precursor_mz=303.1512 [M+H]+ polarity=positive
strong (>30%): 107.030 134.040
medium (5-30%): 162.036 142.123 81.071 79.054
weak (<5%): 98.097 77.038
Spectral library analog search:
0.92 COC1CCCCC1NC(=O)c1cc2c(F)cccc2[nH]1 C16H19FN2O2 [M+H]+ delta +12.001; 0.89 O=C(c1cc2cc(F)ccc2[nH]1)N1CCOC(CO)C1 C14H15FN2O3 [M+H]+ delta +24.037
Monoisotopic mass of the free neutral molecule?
302.1431
Formulas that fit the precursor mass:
C18H23O2P (+1.2 ppm), C17H19FN2O2 (+2.9 ppm), C9H24ClFN6S (-5.5 ppm), C12H20ClFN6 (+5.7 ppm), C14H20F6 (-9.9 ppm); 32 CHNOPSFCl formulas within 10 ppm
Elemental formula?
C17H19FN2O2
Please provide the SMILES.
O1CCN(C(=O)c2cc3c(F)cccc3[nH]2)C2CCCCC12
Instrument:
Bruker timsTOF Pro 2
Energy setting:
60 eV
CCS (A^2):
170.0
